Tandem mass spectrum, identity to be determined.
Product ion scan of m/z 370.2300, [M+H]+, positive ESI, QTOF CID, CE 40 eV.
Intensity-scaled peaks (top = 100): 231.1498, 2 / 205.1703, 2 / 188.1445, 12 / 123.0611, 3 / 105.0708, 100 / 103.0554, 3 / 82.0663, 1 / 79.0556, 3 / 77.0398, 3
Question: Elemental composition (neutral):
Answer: C22H28FN3O
Question: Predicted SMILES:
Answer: Cc1cc(CNC(=O)NC2CCN(Cc3ccccc3C)CC2)ccc1F
